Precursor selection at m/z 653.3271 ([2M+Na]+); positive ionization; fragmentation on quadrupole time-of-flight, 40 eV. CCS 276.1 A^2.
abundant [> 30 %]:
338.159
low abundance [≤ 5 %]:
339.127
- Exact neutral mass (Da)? 315.1695
- Suggest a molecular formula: C16H21N5O2
- Sum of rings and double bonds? 9
